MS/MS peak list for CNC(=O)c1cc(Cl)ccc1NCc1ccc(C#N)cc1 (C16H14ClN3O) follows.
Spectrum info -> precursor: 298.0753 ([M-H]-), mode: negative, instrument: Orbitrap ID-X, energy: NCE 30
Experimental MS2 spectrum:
productMz <- c(102.0345, 241.0537, 298.0756, 168.0218, 195.0327, 126.0111, 205.0768, 193.0172, 267.0331, 146.0243, 111.0004)
relInt <- c(1000, 414, 150, 138, 126, 82, 64, 56, 52, 48, 41)
